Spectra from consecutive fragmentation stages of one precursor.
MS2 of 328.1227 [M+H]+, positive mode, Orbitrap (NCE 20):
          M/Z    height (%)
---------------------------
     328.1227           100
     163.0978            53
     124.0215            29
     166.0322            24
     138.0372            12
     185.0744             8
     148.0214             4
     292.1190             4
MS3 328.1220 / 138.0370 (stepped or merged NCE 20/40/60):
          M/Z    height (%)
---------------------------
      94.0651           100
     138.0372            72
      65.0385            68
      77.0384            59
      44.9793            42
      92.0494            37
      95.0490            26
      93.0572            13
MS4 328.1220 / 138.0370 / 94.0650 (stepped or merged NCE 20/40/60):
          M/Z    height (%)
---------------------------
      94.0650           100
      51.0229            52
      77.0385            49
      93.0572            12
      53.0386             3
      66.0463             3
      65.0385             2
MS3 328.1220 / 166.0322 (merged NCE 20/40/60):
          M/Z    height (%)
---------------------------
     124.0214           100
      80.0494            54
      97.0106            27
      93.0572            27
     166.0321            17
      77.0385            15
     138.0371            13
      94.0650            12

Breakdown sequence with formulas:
C16H18N5OS+, minus C9H10N4O gives C7H8NS+, minus CS gives C6H8N+
C16H18N5OS+, minus C8H10N4 gives C8H8NOS+
Formula	C16H17N5OS
Smiles	CC(C)c1nnc2ccc(SCC(=O)Nc3ccccc3)nn12
